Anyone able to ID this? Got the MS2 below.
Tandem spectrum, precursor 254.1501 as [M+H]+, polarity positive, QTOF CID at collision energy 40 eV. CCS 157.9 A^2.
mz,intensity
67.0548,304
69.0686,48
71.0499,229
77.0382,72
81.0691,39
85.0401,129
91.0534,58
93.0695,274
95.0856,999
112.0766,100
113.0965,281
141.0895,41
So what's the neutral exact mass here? 253.1426. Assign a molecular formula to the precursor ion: C12H20N3O3+. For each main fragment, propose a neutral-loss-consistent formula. 113.0965 C7H13O+, 95.0856 C7H11+, 67.0548 C5H7+. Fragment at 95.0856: C7H11+. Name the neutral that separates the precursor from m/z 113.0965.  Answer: C5H7N3O2. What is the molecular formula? C12H19N3O3. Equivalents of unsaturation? 5. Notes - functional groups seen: amide. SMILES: CCC1OCCCC1C(=O)NCc1nc(C)no1.
